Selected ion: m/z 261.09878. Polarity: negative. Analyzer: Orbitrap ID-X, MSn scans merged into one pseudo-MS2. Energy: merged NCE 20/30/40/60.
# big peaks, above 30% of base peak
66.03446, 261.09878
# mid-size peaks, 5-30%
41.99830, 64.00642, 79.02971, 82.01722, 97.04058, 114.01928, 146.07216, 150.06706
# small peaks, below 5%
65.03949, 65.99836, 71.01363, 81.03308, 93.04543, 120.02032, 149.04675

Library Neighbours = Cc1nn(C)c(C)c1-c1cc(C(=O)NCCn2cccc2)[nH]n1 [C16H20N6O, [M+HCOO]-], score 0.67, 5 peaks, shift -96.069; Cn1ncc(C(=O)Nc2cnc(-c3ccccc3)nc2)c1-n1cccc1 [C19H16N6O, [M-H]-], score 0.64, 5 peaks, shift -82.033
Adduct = [M-H]-
Formula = C12H14N4O3
Fragments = 146.07216 C8H8N3-; 79.02971 C4H3N2-; 66.03446 C4H4N-
Smiles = c1cccn1-c1c(C(=O)NC(C)C(=O)O)cnn1C
